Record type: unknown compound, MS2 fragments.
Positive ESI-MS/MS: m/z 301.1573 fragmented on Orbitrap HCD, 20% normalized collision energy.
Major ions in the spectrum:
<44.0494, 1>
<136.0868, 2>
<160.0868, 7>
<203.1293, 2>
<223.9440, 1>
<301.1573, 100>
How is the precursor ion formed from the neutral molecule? [M+H]+
Q: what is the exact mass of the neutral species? 300.1499
Proposed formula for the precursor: C15H18FN6+
Top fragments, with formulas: 160.0868 C9H10N3+
The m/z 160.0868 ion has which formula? C9H10N3+
Which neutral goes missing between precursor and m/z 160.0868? C6H8FN3
Predicted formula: C15H17FN6
What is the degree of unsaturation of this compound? 10
Predicted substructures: pyrrolidine; pyrimidine; aryl fluoride
Structural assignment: C1C2CN(c3nccc(C)n3)CC2CN1c1ncncc1F
